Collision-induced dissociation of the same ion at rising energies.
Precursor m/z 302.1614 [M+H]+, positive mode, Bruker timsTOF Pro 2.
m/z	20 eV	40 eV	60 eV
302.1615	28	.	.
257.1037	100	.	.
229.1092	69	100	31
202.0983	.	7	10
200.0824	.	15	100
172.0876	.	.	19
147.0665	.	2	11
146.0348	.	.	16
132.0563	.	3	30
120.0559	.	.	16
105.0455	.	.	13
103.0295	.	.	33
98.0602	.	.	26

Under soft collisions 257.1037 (C13H13N4O2+) leads; under hard collisions 200.0824 (C11H10N3O+) leads.
Question: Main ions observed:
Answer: 257.1037 C13H13N4O2+; 229.1092 C12H13N4O+; 200.0824 C11H10N3O+; 172.0876 C10H10N3+; 146.0348 C7H4N3O+; 132.0563 C7H6N3+; 120.0559 C6H6N3+; 105.0455 C6H5N2+
Question: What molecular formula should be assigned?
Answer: C15H19N5O2
Question: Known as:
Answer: 2-{[5-(4,5-dimethyl-6-oxo-1,6-dihydropyrimidin-2-yl)pyridin-2-yl]amino}-N-ethylacetamide
Question: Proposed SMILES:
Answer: CCNC(=O)CNc1ccc(-c2nc(C)c(C)c(=O)[nH]2)cn1
